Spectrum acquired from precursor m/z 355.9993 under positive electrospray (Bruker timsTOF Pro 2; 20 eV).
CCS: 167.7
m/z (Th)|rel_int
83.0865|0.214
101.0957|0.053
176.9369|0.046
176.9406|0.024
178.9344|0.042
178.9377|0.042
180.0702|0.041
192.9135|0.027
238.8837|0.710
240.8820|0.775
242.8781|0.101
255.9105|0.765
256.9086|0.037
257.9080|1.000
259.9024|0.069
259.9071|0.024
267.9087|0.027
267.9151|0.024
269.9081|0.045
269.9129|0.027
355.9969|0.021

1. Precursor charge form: [M+H]+
2. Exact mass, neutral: 354.9911
3. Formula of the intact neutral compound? C11H18BrNO3S2
4. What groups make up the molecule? alcohol; sulfonamide; thiophene; aryl bromide
5. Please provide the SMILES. Brc1sc(S(=O)(=O)NC(CO)C(C)(C)C)cc1C
6. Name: 5-bromo-N-[(2S)-1-hydroxy-3,3-dimethylbutan-2-yl]-4-methylthiophene-2-sulfonamide
